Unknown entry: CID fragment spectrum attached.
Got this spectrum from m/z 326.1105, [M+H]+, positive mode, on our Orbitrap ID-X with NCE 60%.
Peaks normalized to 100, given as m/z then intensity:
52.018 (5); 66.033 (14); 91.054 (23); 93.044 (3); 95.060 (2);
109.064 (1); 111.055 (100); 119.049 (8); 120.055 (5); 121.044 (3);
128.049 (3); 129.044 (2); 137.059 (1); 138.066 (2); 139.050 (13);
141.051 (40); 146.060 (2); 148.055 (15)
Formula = C15H14F3N3O2
Smiles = Cc1cnc(C(=O)NC(CO)c2ccccc2C(F)(F)F)cn1
